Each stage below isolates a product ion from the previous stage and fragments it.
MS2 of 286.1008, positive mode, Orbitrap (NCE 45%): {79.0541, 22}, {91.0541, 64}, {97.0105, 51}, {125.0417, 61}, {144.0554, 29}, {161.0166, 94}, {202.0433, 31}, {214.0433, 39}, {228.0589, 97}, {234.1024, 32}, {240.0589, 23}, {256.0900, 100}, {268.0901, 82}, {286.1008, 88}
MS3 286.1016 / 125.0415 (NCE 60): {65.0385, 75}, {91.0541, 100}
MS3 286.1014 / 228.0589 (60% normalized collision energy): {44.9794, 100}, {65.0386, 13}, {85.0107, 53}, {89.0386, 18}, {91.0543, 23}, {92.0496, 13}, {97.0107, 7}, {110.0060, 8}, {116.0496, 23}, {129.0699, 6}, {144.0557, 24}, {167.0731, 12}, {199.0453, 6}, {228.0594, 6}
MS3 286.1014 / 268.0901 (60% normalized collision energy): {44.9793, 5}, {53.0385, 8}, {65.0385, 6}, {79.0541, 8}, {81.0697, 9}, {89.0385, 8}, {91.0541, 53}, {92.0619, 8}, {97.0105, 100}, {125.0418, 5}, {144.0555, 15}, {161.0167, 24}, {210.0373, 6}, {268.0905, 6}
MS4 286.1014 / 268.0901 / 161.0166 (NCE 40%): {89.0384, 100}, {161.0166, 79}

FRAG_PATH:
C15H16N3OS+, minus C3H6O gives C12H10N3S+
C15H16N3OS+, minus H2O gives C15H14N3S+
Q: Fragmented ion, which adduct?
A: [M+H]+
Q: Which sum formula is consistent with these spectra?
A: C15H15N3OS
Q: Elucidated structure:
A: O1CCC(c2csc(-c3n[nH]c4ccccc34)n2)CC1
